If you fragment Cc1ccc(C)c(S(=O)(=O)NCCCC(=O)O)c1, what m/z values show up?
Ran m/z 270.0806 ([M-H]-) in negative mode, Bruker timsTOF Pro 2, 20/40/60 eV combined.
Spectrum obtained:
270.081   10 = C12H16NO4S-; 184.044   100 = C8H10NO2S-; 120.082   6; 79.981   6 = H2NO2S-; 78.974   10 = HNO2S-; 63.963   2 = O2S-
